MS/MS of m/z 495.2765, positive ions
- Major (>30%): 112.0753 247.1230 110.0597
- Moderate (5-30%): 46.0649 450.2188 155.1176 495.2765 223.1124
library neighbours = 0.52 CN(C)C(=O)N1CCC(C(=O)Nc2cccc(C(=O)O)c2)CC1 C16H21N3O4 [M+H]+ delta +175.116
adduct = [M+H]+
formula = C31H34N4O2
precursor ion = C31H35N4O2+
smiles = c1cccc(C(CC)=C(c2ccc(OCCNCC=CC(=O)N(C)C)cc2)c2ccc3[nH]ncc3c2)c1
instrument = Orbitrap ID-X
collision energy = NCE 20%
